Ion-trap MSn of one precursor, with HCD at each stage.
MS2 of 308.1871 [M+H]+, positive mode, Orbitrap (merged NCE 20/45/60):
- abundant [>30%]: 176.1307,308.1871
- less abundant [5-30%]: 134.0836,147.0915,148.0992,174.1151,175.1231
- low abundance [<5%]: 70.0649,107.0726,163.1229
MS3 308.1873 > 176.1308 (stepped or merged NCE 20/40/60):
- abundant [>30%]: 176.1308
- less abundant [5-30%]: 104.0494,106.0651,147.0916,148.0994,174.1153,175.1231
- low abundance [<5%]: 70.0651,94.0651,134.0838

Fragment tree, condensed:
C18H22N5+ -(C7H6N3)-> C11H16N2+
Anyone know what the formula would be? C18H21N5
SMILES: Cc1cc(CNc2ccc(C)c(C#N)n2)cc(N2CCCC2)n1
